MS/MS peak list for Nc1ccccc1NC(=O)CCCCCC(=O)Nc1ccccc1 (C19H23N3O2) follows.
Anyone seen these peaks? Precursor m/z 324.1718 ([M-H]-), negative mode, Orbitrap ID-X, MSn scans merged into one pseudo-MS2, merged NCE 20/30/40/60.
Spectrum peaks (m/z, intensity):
Abundant [>30%]: 133.041; 213.103; 306.160
Less abundant [5-30%]: 92.050; 95.050; 97.066; 107.061; 130.054; 131.061; 143.061; 157.077; 185.072; 324.171
Low abundance [<5%]: 41.003; 41.998; 69.034; 117.046; 171.093; 211.087
